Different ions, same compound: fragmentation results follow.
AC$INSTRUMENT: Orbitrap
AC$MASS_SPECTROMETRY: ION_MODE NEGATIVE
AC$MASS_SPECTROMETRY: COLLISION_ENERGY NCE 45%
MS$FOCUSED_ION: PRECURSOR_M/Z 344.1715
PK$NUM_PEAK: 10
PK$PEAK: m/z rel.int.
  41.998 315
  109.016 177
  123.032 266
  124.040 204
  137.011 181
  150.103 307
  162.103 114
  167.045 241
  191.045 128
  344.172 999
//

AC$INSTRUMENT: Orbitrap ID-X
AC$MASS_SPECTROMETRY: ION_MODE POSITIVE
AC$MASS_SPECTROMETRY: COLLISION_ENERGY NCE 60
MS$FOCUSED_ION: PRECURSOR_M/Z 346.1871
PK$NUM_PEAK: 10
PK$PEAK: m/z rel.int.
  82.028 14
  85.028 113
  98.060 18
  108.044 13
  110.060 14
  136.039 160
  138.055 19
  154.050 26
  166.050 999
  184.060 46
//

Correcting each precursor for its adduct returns 345.1788 from 344.1715 as [M-H]-; 345.1798 from 346.1871 as [M+H]+.
1. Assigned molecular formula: C17H23N5O3
2. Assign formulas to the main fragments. from the [M+H]+ precursor, 166.050 C8H8NO3+, 136.039 C7H6NO2+
3. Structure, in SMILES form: CCc1nc(C2CCN(C(=O)c3ccc(OC)nc3OC)CC2)n[nH]1
4. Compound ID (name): 3-[4-(5-ETHYL-4H-1,2,4-TRIAZOL-3-YL)PIPERIDINE-1-CARBONYL]-2,6-DIMETHOXYPYRIDINE
